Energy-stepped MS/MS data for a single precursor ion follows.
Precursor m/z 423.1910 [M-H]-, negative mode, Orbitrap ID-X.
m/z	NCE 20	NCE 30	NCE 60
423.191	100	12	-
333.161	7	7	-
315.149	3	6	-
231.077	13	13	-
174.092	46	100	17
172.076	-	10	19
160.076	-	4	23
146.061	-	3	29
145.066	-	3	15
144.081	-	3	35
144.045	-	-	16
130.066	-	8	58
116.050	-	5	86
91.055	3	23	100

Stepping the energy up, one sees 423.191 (C24H27N2O5-) lose its lead to 91.055 (C7H7-).
- Main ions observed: 231.077 C12H11N2O3-; 174.092 C11H12NO-; 172.076 C11H10NO-; 160.076 C10H10NO-; 146.061 C9H8NO-; 145.066 C10H9O-; 144.081 C10H10N-; 144.045 C9H6NO-
- Based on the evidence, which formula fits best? C24H28N2O5
- Title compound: benazepril
- Translate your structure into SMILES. CCOC(=O)C(CCc1ccccc1)NC1CCc2ccccc2N(CC(=O)O)C1=O
